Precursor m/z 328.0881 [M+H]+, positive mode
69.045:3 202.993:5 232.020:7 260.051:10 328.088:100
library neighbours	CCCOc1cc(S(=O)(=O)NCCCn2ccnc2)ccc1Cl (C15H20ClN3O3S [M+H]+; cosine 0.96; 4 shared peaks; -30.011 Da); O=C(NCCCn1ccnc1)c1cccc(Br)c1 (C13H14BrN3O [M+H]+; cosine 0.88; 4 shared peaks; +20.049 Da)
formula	C14H18ClN3O2S
groups	sulfonamide, benzene ring, imidazole, aryl chloride
smiles	Clc1cc(C)c(S(=O)(=O)NCCCn2ccnc2)cc1C
instrument	Orbitrap ID-X
collision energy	NCE 20
